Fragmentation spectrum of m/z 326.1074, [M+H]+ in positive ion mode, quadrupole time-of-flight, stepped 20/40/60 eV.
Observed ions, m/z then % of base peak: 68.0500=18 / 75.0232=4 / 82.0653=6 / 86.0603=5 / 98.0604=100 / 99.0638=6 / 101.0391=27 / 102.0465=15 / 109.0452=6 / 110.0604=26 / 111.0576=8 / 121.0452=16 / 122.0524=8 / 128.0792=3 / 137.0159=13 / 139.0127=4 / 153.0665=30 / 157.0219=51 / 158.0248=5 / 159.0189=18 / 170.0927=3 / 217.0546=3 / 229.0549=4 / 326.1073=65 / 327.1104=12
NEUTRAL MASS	325.0993
FRAGMENTS	157.0219 C8H7ClF+; 153.0665 C7H9N2O2+; 110.0604 C6H8NO+; 101.0391 C8H5+; 98.0604 C5H8NO+
FORMULA	C15H17ClFN3O2
NAME	1-[1-(3-chloro-4-fluorophenyl)ethyl]-3-[(3,5-dimethyl-1,2-oxazol-4-yl)methyl]urea
SMILES	Cc1noc(C)c1CNC(=O)NC(C)c1ccc(F)c(Cl)c1
